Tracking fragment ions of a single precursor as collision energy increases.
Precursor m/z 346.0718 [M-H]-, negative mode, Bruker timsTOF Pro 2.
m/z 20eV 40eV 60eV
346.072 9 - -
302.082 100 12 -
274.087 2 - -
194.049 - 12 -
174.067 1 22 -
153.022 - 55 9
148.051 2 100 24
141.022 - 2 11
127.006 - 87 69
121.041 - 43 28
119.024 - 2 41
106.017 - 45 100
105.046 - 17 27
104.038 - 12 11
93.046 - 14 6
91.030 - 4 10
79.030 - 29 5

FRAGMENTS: 302.082 C14H13ClN5O-, 194.049 C9H9ClN3-, 174.067 C9H8N3O-, 153.022 C7H6ClN2-, 148.051 C7H6N3O-, 127.006 C5H4ClN2-, 119.024 C6H3N2O-, 105.046 C6H5N2-
FORMULA: C15H14ClN5O3
SMILES: O=C(O)c1cnc(C(=O)N2CCN(c3ccc(Cl)cn3)CC2)cn1
